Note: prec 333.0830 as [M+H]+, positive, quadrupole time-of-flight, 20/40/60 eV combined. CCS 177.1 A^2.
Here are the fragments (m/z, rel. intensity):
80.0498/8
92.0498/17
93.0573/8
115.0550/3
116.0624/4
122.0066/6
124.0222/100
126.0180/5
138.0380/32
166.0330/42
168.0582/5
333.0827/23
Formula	C17H17ClN2OS
Smiles	O=C(CSCc1ccccn1)NC1CC1c1ccccc1Cl
